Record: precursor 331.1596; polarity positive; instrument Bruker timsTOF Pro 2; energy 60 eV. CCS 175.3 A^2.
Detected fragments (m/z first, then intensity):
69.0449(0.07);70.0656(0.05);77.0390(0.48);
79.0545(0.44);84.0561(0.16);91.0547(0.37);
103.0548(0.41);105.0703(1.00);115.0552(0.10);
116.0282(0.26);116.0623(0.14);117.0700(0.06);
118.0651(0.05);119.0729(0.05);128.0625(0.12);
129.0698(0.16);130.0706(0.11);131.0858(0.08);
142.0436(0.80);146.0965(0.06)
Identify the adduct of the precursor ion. [M+H]+
Formula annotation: C17H22N4OS
Give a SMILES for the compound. C=CCN(CCc1ccccc1)C(=O)C(C)Sc1nncn1C
